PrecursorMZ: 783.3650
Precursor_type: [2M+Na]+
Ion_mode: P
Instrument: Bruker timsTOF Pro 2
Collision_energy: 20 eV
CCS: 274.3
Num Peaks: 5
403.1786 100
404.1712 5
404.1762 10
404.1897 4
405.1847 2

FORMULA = C18H28N4O3S
RDBE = 7
